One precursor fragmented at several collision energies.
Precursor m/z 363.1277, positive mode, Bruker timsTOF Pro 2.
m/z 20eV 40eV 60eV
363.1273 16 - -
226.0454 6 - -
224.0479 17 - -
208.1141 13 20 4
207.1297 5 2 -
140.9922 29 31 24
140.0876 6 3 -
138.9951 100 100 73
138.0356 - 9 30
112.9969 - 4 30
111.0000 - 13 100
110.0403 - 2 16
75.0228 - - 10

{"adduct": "[M+H]+", "fragments": "224.0479 C11H11ClNO2+; 208.1141 C12H15FNO+; 138.0356 C7H5FNO+; 111.0000 C6H4Cl+; 110.0403 C6H5FN+", "formula": "C19H20ClFN2O2", "smiles": "CCN(C(=O)CCCNC(=O)c1ccc(Cl)cc1)c1ccc(F)cc1"}
